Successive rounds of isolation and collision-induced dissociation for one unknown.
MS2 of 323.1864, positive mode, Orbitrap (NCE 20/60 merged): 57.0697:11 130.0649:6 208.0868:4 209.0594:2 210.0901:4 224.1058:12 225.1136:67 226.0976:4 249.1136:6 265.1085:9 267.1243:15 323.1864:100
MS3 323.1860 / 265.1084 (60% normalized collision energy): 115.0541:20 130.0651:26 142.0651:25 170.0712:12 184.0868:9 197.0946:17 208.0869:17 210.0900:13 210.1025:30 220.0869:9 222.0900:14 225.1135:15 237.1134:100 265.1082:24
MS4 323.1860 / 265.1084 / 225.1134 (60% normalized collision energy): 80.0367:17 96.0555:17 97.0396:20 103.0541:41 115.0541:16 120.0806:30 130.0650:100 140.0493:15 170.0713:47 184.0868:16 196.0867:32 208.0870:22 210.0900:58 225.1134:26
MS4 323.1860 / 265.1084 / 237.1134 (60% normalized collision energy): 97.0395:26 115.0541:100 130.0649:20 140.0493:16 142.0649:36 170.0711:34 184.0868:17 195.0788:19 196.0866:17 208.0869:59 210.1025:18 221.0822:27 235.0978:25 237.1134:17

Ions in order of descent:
C19H23N4O+, minus C4H10 gives C15H13N4O+, minus C2O gives C13H13N4+
C19H23N4O+, minus C4H10 gives C15H13N4O+, minus CO gives C14H13N4+
{"adduct": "[M+H]+", "formula": "C19H22N4O", "smiles": "Cc1c(-c2cccc(NC(=O)CC(C)(C)C)c2)nc2ncccn12"}
